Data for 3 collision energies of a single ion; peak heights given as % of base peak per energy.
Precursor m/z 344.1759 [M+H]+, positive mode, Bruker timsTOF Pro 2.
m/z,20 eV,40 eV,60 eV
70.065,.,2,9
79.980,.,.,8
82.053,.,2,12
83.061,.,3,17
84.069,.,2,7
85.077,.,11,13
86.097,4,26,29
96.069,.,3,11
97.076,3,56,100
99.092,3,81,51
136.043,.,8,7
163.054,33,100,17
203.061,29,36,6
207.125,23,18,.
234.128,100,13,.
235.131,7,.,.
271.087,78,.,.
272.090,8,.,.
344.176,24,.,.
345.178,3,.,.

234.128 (C9H20N3O2S+) is most intense at low collision energy but is overtaken by 97.076 (C5H9N2+) at high collision energy.
1. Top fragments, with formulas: 271.087 C10H15N4O3S+, 234.128 C9H20N3O2S+, 207.125 C10H15N4O+, 99.092 C5H11N2+, 97.076 C5H9N2+, 96.069 C5H8N2+, 86.097 C5H12N+, 85.077 C4H9N2+
2. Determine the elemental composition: C14H25N5O3S
3. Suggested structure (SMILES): CCN(CC)S(=O)(=O)N1CCN(Cc2noc(C3CC3)n2)CC1
